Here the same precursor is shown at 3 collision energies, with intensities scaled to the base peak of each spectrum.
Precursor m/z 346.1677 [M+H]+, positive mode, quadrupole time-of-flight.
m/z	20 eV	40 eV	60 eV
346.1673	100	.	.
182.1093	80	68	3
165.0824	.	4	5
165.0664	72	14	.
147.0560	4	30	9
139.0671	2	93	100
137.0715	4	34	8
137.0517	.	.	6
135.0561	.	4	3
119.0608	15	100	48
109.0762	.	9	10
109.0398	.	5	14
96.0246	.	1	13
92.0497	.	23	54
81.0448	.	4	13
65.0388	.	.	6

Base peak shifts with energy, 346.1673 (C17H21FN5O2+) first, then 139.0671 (C7H8FN2+) at the top of the ramp.
Formula: C17H20FN5O2
Smiles: O=C(c1c[nH]nc1C1CCOC1)N1CCN(c2ccc(F)cn2)CC1
Name: 1-(5-fluoropyridin-2-yl)-4-[3-(oxolan-3-yl)-1H-pyrazole-4-carbonyl]piperazine
